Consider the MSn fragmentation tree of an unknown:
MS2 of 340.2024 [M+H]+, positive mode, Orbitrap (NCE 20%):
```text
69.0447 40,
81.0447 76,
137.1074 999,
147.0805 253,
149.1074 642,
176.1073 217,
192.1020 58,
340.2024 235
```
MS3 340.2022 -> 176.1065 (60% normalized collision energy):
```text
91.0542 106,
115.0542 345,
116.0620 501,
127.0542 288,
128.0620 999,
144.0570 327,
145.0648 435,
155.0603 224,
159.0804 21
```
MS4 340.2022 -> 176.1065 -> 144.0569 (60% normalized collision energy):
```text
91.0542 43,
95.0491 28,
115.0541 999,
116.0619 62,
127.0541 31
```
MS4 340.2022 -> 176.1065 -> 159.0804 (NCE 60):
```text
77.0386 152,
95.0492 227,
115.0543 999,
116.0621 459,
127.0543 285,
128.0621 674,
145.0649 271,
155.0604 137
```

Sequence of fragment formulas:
C20H26N3O2+ -(C9H12N2O)-> C11H14NO+ -(CH6N)-> C10H8O+
C20H26N3O2+ -(C9H12N2O)-> C11H14NO+ -(H3N)-> C11H11O+
Question: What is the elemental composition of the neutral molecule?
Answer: C20H25N3O2
Question: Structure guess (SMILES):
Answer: COc1cccc2c1C(C(=O)NCc1cnn(CC3CCC3)c1)CC2
